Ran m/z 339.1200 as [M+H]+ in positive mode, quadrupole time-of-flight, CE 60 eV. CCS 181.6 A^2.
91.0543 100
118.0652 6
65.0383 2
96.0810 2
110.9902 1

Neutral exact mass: 338.1123. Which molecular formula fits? C16H22N2O2S2. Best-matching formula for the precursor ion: C16H23N2O2S2+. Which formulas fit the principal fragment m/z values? 118.0652 C8H8N+, 91.0543 C7H7+. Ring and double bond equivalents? 7. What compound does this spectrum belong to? N-({4-[(diethylamino)methyl]phenyl}methyl)thiophene-2-sulfonamide. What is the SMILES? CCN(CC)Cc1ccc(CNS(=O)(=O)c2cccs2)cc1.
